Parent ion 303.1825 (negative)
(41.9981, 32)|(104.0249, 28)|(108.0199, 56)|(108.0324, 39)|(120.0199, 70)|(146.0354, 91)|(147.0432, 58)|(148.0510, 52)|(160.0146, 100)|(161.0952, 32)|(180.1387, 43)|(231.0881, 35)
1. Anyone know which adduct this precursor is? [M-H]-
2. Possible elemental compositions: C16H24N4O2 (-0.5 ppm), C16H32OS2 (+1.0 ppm), C11H25ClN8 (+2.3 ppm), C9H24N10S (-2.7 ppm), C13H25FN4O3 (-4.2 ppm); 8 CHNOPSFCl formulas within 5 ppm
3. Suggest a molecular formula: C16H24N4O2
4. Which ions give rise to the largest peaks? 231.0881 C11H11N4O2-; 160.0146 C7H2N3O2-; 148.0510 C7H6N3O-; 147.0432 C7H5N3O-; 146.0354 C7H4N3O-
5. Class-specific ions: 41.9981 = cyanate
6. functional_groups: amide, pyrazole
7. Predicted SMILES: Cc1nn2cc[nH]c(=O)c2c1C(=O)N(CC(C)C)CC(C)C
8. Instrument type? Orbitrap ID-X
9. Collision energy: 60% (normalized)
